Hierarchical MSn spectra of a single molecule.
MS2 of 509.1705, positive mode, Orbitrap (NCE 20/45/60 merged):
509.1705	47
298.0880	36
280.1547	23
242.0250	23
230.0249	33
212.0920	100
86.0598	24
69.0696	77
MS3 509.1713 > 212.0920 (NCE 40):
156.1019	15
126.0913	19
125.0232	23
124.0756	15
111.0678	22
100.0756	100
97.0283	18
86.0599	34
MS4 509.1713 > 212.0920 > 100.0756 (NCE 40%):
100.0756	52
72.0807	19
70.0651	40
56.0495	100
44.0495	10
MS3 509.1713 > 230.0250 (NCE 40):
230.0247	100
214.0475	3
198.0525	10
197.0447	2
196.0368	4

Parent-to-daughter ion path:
C25H28F3N2O4S+ -(C15H14F3NS)-> C10H14NO4+ -(C5H4O3)-> C5H10NO+
ADDUCT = [M+H]+
FORMULA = C25H27F3N2O4S
SMILES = O=c1cc(CN2CCOCC2)occ1OCCCCCSc1ccnc2cc(C(F)(F)F)ccc12
